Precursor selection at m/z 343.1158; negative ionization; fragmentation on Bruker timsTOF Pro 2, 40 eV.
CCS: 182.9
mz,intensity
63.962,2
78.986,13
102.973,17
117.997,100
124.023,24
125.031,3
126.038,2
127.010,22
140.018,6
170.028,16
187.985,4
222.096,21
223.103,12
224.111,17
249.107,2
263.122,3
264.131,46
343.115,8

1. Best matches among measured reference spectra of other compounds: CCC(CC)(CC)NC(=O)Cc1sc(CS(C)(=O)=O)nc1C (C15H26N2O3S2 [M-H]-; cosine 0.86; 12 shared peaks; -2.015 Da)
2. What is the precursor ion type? [M-H]-
3. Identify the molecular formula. C15H24N2O3S2
4. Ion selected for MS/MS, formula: C15H23N2O3S2-
5. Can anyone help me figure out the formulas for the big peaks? 264.131 C14H20N2OS-, 263.122 C14H19N2OS-, 223.103 C12H17NOS-, 222.096 C12H16NOS-, 187.985 C6H6NO2S2-, 140.018 C6H6NOS-, 124.023 C6H6NS-, 78.986 CH3O2S-
6. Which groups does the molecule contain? amide; sulfone; thiazole
7. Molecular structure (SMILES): Cc1nc(CS(C)(=O)=O)sc1CC(=O)NCC1CCCCC1
